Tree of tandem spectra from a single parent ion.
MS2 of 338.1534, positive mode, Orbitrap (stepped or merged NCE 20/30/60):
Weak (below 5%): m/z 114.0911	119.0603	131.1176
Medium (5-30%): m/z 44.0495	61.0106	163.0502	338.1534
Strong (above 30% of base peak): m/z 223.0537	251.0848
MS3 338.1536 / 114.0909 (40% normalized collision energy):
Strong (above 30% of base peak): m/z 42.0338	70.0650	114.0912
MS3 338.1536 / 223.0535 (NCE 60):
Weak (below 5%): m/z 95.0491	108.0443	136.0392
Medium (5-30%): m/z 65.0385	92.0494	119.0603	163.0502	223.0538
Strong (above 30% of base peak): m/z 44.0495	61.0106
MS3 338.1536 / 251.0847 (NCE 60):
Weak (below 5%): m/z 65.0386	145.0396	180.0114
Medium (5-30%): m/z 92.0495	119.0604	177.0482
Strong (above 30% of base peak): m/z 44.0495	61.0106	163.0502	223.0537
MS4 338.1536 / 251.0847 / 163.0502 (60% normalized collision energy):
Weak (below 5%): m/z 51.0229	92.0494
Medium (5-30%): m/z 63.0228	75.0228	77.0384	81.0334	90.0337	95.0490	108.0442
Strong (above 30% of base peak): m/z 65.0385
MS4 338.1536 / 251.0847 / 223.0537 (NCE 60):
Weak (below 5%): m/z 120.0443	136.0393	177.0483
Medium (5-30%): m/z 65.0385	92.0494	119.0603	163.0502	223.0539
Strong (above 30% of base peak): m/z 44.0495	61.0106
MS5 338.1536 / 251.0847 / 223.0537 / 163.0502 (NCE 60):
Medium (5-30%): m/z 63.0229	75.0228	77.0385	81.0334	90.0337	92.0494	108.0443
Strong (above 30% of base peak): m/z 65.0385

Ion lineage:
C16H24N3O3S+, minus C10H12N2O2S gives C6H12NO+
C16H24N3O3S+, minus C6H13NO gives C10H11N2O2S+
C16H24N3O3S+, minus C4H9NO gives C12H15N2O2S+, minus C2H4 gives C10H11N2O2S+, minus C2H4S gives C8H7N2O2+
{"adduct": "[M+H]+", "formula": "C16H23N3O3S", "smiles": "CCOC(=O)c1ccc(NC(=S)NCCN2CCOCC2)cc1"}
